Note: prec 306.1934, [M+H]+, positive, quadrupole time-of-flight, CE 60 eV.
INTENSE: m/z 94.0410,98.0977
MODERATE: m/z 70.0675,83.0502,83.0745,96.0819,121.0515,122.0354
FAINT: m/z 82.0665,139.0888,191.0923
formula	C15H23N5O2
name	3-amino-N-{1-[(oxolan-3-yl)methyl]piperidin-4-yl}pyrazine-2-carboxamide
smiles	Nc1nccnc1C(=O)NC1CCN(CC2CCOC2)CC1
